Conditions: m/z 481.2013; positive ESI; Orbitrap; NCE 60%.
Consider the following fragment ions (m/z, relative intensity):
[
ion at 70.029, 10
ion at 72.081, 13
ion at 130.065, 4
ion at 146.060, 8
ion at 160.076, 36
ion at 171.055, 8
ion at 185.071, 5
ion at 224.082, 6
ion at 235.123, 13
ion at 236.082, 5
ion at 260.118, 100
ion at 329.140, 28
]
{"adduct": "[M+H]+", "formula": "C24H28N6O3S", "fragments": "329.140 C20H17N4O+, 146.060 C9H8NO+, 72.081 C4H10N+", "smiles": "Cc1cc2cc(Oc3ccnc(Nc4cccc(CS(=O)(=O)NCCN(C)C)c4)n3)ccc2[nH]1", "name": "Sulfatinib"}
